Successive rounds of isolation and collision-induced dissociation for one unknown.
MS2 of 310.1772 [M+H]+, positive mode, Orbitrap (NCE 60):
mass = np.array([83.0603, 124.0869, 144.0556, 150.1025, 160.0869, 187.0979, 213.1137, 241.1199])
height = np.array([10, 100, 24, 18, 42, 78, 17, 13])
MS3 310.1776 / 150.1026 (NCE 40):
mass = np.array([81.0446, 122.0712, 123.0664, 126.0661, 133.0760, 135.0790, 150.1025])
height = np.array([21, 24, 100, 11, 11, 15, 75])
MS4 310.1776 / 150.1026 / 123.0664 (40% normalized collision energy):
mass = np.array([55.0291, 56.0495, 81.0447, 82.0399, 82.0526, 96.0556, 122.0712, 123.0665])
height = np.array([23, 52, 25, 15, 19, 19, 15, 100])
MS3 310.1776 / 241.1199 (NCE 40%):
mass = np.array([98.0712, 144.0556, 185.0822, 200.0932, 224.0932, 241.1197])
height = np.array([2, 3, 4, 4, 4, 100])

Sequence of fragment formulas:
C16H20N7+, minus C8H8N4 gives C8H12N3+
Formula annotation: C16H19N7
Q: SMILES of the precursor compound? Cc1nc(N2CCN(c3nccn3C)CC2)c2ccncc2n1
